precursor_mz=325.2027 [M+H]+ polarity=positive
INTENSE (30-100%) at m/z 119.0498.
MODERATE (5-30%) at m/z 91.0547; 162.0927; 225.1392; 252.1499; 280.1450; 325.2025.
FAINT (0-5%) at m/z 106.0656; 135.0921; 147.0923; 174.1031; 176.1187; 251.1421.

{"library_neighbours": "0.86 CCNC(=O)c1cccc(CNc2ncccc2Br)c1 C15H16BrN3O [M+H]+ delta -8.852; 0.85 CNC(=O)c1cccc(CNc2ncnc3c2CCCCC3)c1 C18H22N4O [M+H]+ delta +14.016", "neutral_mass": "324.1950", "formula": "C19H24N4O", "neutral_losses": "C2H7N (dimethylamine or ethylamine) to 280.1450", "rdbe": "10", "smiles": "c1(C(=O)N(C)C)cccc(CNc2ncnc3c2CCCCC3)c1", "instrument": "Bruker timsTOF Pro 2", "collision_energy": "40 eV", "ccs": "182.9"}
